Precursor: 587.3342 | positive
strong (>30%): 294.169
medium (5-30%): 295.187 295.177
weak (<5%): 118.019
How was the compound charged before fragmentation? [2M+H]+
Q: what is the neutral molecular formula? C17H19N5
Instrument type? Bruker timsTOF Pro 2
Which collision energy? 40 eV
Collision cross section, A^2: 264.7
